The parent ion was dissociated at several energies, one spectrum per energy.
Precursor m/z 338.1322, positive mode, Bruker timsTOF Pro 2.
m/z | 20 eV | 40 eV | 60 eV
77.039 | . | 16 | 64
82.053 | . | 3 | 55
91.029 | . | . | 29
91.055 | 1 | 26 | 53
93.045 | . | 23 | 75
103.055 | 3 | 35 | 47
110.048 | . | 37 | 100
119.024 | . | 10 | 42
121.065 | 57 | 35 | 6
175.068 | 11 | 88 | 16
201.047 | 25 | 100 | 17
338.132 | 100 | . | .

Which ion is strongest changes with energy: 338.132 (C16H18F2N3O3+) at the low end, 110.048 (C5H6N2O+) at the high end.
State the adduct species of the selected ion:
[M+H]+
Assign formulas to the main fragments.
201.047 C8H7F2N2O2+, 175.068 C7H9F2N2O+, 121.065 C8H9O+, 119.024 C6H3N2O+, 110.048 C5H6N2O+, 103.055 C8H7+, 93.045 C5H5N2+, 91.055 C7H7+
Formula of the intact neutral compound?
C16H17F2N3O3
SMILES:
O=C(Nc1cccc(OCC(F)F)n1)N1CCCC1c1ccco1
